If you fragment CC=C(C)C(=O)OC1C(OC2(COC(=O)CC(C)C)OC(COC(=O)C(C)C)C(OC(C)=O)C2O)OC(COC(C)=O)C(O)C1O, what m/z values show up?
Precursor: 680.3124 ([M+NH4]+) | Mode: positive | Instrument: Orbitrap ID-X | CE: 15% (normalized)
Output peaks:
109.0283 <0.28> <C6H5O2+> / 169.0498 <0.12> <C8H9O4+> / 211.0969 <0.03> <C11H15O4+> / 239.0916 <0.12> <C12H15O5+> / 269.1019 <0.05> <C13H17O6+> /
281.1386 <0.20> <C15H21O5+> / 287.1128 <0.22> <C13H19O7+> / 359.1699 <1.00> <C17H27O8+>
